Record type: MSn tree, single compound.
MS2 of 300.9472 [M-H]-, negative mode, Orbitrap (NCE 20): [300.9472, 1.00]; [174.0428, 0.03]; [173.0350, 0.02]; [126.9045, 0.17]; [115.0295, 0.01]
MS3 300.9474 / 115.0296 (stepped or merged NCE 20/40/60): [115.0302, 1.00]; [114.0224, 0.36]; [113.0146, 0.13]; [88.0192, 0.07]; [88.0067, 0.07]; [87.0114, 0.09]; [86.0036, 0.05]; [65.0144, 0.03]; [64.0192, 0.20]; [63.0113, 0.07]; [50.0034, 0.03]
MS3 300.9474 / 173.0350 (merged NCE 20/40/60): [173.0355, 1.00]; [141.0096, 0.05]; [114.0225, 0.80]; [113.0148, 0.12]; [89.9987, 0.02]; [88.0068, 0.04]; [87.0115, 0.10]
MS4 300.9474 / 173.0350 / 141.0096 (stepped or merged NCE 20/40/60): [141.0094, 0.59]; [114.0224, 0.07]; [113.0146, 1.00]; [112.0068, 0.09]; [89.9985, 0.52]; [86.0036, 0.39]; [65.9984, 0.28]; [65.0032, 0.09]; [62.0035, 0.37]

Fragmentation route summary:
C9H6IN2O2-, minus C2H3IO2 gives C7H3N2-
C9H6IN2O2-, minus HI gives C9H5N2O2-, minus CH4O gives C8HN2O-
{"formula": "C9H7IN2O2", "smiles": "COC(=O)c1ccc2c(I)[nH]nc2c1"}
